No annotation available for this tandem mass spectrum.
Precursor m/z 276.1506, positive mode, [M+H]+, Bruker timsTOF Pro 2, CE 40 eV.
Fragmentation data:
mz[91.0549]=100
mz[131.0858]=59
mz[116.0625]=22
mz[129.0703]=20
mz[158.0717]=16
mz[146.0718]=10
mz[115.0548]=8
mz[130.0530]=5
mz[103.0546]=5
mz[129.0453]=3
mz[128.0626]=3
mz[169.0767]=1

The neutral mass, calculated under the [M+H]+ assumption, is 276.1506 - 1.0073 = 275.1433 Da.
12 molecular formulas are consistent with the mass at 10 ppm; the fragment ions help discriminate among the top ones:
C15H18FN3O -0.2 ppm, 100%
C18H17N3 +3.9 ppm, 100%
C8H15F2N9 +5.4 ppm, 95%
C15H21N3S -8.3 ppm, 100%
Rather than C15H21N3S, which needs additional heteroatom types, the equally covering C18H17N3 is selected (+3.9 ppm, RDBE 12).
Top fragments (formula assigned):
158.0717 C9H8N3+, loss of C9H10
146.0718 C8H8N3+, loss of C10H10
131.0858 C10H11+, loss of C8H7N3
130.0530 C8H6N2+, loss of C10H12N
129.0703 C10H9+, loss of C8H9N3
116.0625 C9H8+, loss of C9H10N3
115.0548 C9H7+, loss of C9H11N3
103.0546 C8H7+, loss of C10H11N3
91.0549 C7H7+, loss of C11H11N3; benzyl/tropylium
Top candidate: N-[cyclopropyl(phenyl)methyl]quinazolin-4-amine, C18H17N3, SMILES c1ccc(C(Nc2ncnc3ccccc23)C2CC2)cc1
